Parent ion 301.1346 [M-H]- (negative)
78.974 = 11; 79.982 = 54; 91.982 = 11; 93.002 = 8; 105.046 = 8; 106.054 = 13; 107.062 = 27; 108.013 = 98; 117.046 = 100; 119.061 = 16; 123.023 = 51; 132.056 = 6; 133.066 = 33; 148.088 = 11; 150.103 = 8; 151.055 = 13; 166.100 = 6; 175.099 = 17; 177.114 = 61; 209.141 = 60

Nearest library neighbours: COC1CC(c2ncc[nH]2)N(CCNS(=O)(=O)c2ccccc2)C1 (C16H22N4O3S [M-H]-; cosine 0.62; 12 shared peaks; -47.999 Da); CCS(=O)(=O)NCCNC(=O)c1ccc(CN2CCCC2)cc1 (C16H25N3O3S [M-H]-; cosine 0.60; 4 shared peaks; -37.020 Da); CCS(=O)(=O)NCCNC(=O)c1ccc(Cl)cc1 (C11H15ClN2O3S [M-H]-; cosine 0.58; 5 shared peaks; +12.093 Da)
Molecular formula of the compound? C12H22N4O3S
So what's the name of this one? N-{2-[(4R)-2-(1H-imidazol-2-yl)-4-methoxypyrrolidin-1-yl]ethyl}ethane-1-sulfonamide
Compound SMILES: CCS(=O)(=O)NCCN1CC(OC)CC1c1ncc[nH]1
Which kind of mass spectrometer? Bruker timsTOF Pro 2
Collision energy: 40 eV
Collision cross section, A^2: 168.6
